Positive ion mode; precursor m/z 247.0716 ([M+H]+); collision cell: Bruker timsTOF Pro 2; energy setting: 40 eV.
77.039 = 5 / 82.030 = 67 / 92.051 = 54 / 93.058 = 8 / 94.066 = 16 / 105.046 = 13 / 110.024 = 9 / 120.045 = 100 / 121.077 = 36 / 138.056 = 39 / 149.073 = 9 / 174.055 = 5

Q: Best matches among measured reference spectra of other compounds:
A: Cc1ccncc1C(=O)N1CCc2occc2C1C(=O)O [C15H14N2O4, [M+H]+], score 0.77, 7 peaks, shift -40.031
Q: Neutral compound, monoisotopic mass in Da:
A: 246.0641
Q: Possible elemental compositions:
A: C12H10N2O4 (+1.1 ppm), C7H13F3N2O2S (-2.7 ppm), C15H9F3 (-5.3 ppm), C9H17ClF2OS (-5.5 ppm); 26 CHNOPSFCl formulas within 10 ppm
Q: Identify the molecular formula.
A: C12H10N2O4
Q: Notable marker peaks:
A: 77.039 = phenyl
Q: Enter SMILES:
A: O=C(Cc1ccon1)Nc1ccc(C(=O)O)cc1
